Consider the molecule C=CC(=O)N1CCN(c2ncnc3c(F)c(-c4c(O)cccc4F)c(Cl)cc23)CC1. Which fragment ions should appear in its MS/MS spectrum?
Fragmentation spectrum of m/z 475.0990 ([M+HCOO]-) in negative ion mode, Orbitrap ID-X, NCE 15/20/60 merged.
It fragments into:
peak 69.0341 17 <C4H5O->
peak 96.0450 43 <C5H6NO->
peak 285.0225 5
peak 312.0332 4
peak 409.0856 100 <C21H15ClFN4O2->
